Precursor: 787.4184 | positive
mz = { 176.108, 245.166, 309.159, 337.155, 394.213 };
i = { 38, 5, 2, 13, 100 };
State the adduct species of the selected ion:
[2M+H]+
So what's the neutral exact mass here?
393.2052
What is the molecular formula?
C23H27N3O3
Predicted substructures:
amide, aniline nitrogen, benzene ring
SMILES:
CC1(C)CN(CC(=O)NCc2cccc(C(=O)NC3CC3)c2)c2ccccc2O1
Instrument:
Bruker timsTOF Pro 2
Which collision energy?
stepped 20/40/60 eV
CCS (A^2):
274.1
